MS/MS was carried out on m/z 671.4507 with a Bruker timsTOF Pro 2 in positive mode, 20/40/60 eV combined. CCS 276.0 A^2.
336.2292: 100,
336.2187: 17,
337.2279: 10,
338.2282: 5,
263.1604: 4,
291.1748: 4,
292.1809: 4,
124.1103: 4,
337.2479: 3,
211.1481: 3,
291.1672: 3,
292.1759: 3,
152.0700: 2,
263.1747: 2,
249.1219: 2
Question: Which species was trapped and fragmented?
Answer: [2M+H]+
Question: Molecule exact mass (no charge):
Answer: 335.2209
Question: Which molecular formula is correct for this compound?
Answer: C18H29N3O3
Question: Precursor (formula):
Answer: C36H59N6O6+
Question: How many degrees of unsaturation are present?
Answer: 6
Question: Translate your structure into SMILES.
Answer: C12CC(N(C)C)CCC1N(C(=O)c1cc(C(C)(C)C)on1)CCO2
